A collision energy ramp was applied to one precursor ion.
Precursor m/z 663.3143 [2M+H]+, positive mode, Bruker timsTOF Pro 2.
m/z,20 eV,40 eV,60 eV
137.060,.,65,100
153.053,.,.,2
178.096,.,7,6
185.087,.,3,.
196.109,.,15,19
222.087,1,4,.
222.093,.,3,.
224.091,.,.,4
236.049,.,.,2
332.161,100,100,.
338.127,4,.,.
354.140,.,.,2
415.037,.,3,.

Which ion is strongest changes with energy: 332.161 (C17H22N3O4+) at the low end, 137.060 (C8H9O2+) at the high end.
What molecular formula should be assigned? C17H21N3O4
What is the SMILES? Cc1oc(C)c(C(=O)N2CCCCC2c2[nH]ncc2C(=O)O)c1C
